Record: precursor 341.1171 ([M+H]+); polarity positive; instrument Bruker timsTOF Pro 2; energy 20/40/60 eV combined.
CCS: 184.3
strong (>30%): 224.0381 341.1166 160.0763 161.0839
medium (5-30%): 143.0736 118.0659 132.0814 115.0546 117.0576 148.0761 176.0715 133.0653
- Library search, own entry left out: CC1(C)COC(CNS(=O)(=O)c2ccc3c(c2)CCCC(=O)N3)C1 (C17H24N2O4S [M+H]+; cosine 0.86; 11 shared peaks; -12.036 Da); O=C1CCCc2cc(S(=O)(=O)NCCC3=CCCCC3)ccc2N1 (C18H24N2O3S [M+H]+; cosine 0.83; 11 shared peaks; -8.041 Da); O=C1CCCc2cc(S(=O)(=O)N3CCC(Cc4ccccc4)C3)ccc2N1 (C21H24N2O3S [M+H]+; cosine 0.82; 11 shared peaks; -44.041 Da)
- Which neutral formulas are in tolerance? C21H18F2S (+0.3 ppm), C15H20N2O5S (+1.6 ppm), C13H17ClF4N4 (+6.0 ppm), C15H17FN2O6 (+8.1 ppm), C12H16N6O6 (-9.7 ppm); 83 CHNOPSFCl formulas within 10 ppm
- Identify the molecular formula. C15H20N2O5S
- Interpreted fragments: 224.0381 C10H10NO3S+, 161.0839 C10H11NO+, 160.0763 C10H10NO+, 143.0736 C10H9N+, 118.0659 C8H8N+
- SMILES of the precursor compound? CCCN(CC(=O)O)S(=O)(=O)c1ccc2c(c1)CCCC(=O)N2
